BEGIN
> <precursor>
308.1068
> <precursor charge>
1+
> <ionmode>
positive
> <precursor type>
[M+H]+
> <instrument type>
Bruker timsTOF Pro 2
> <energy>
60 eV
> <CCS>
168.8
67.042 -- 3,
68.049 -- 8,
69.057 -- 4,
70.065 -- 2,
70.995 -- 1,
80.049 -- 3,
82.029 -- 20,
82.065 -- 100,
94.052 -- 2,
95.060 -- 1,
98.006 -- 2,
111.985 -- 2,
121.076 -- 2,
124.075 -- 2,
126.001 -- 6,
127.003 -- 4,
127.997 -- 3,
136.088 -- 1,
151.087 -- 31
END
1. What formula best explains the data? C14H17N3O3S
2. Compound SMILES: C(C)OC(=O)c1csc(C2CCCN2Cc2ccon2)n1
